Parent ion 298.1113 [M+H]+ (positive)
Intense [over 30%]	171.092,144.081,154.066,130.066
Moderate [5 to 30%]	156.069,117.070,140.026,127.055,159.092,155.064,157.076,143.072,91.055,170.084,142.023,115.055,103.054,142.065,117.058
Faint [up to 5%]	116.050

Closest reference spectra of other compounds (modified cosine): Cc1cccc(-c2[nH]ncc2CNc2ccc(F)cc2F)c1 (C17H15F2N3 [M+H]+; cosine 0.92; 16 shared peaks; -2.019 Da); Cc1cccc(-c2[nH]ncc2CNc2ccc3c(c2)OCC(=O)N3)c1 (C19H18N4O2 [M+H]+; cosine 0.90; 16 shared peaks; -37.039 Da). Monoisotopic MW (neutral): 297.1033. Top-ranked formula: C17H16ClN3. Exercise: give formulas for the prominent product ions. 171.092 C11H11N2+, 159.092 C10H11N2+, 156.069 C10H8N2+, 154.066 C11H8N+, 140.026 C7H7ClN+. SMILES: Cc1cccc(-c2[nH]ncc2CNc2ccc(Cl)cc2)c1. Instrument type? Bruker timsTOF Pro 2. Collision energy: 40 eV. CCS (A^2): 178.2.
